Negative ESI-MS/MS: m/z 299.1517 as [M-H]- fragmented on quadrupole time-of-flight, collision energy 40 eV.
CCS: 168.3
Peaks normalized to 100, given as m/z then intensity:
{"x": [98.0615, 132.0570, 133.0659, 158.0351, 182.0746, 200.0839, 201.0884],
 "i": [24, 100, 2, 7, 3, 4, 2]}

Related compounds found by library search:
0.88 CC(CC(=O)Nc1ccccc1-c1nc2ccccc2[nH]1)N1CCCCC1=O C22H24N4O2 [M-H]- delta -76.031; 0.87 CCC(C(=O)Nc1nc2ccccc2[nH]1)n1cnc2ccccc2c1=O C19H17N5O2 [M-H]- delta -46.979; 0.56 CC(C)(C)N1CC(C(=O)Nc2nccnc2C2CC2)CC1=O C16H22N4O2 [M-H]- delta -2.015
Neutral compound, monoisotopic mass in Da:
300.1586
Possible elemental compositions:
C9H20N10S (-1.1 ppm), C16H20N4O2 (+1.2 ppm), C10H26Cl2N6 (-2.1 ppm), C16H28OS2 (+2.7 ppm), C8H24N6O4S (+3.3 ppm); 25 CHNOPSFCl formulas within 10 ppm
Which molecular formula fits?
C16H20N4O2
Formula, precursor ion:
C16H19N4O2-
Note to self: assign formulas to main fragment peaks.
158.0351 C8H4N3O-; 132.0570 C7H6N3-; 98.0615 C5H8NO-
What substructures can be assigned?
amide, lactam, benzene ring, imidazole
Structure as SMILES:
CC(CC(=O)Nc1cccc2[nH]cnc12)N1CCCCC1=O
